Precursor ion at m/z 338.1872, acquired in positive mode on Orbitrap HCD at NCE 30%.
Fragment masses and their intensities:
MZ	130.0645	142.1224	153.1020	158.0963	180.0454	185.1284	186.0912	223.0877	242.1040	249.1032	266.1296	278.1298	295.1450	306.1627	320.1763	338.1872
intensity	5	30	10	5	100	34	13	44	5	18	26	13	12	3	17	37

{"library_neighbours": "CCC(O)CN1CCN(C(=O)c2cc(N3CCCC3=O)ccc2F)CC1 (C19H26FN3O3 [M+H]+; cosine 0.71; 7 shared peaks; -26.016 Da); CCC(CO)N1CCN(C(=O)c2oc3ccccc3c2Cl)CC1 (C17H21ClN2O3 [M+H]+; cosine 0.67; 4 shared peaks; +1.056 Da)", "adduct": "[M+H]+", "formula": "C17H24FN3O3", "precursor_ion": "C17H25FN3O3+", "smiles": "CCC(CO)N1CCN(C(=O)c2cc(NC(C)=O)ccc2F)CC1"}
